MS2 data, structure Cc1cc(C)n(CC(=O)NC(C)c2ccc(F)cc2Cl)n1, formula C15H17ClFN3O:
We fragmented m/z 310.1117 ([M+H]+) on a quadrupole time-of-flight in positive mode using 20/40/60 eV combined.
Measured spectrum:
Peak m/z,RelativeIntensity,ion
75.023,0.083,C6H3+
95.030,0.028,C6H4F+
97.077,0.026,C5H9N2+
101.039,0.481,C8H5+
102.046,0.193,
109.077,0.339,
121.045,0.282,C8H6F+
129.045,0.032,
137.016,0.166,
154.098,0.525,C7H12N3O+
157.022,1.000,C8H7ClF+
310.113,0.177,C15H18ClFN3O+
Ion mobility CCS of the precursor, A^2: 173.6
